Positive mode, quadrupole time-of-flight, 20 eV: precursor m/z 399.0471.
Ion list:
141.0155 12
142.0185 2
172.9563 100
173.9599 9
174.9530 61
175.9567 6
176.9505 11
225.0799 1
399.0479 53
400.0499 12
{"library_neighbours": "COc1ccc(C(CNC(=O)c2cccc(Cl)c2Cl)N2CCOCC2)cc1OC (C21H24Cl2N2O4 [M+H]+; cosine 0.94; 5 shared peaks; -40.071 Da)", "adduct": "[M+H]+", "candidate_formulas": "C18H14Cl2F2N2O2 (-0.5 ppm), C13H15N6O3PS2 (+3.4 ppm), C9H15ClF4N6OS2 (+6.2 ppm), C19H11FN2O5S (+6.4 ppm); 250 CHNOPSFCl formulas within 10 ppm", "formula": "C18H14Cl2F2N2O2", "fragments": "141.0155 C7H3F2O+", "smiles": "O=C(c1cc(F)ccc1F)N1CCN(C(=O)c2cccc(Cl)c2Cl)CC1"}
